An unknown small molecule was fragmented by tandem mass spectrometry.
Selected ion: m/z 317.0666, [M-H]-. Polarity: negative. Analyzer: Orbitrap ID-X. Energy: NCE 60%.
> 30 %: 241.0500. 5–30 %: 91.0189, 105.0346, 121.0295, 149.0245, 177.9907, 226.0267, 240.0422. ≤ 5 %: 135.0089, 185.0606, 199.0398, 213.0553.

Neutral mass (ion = [M-H]-): 317.0666 + 1.0073 = 318.0739 Da.
Formula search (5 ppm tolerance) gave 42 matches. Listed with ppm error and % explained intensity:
C16H14O7 -0.2 ppm, 100%
C14H16F2O4S +0.4 ppm, 100%
C11H15ClN4O5 +2.4 ppm, 100%
C10H15N4O6P +3.0 ppm, 100%
Tied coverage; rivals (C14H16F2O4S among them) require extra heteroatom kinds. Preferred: C16H14O7, -0.2 ppm, RDBE 10.
Fragment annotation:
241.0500 C14H9O4-, loss of C2H4O3
240.0422 C14H8O4-, loss of C2H5O3
226.0267 C13H6O4-, loss of C3H7O3
177.9907 C8H2O5-, loss of C8H11O2
149.0245 C8H5O3-, loss of C8H8O4
135.0089 C7H3O3-, loss of C9H10O4
121.0295 C7H5O2-, loss of C9H8O5
105.0346 C7H5O-, loss of C9H8O6
91.0189 C6H3O-, loss of C10H10O6
Likely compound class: Benzophenones
So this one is methyl 2-(2,6-dihydroxy-4-methylbenzoyl)-3,5-dihydroxybenzoate, C16H14O7, with SMILES COC(=O)c1cc(O)cc(O)c1C(=O)c1c(O)cc(C)cc1O.
